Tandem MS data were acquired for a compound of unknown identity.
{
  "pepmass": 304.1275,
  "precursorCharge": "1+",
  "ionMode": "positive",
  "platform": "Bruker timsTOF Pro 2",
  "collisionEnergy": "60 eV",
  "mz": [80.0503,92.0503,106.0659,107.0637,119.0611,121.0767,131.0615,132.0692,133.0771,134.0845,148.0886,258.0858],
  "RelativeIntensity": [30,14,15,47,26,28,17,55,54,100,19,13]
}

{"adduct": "[M+H]+", "formula": "C13H16F3N3O2", "smiles": "O=C(CC(F)(F)F)NCc1ccnc(N2CCOCC2)c1"}
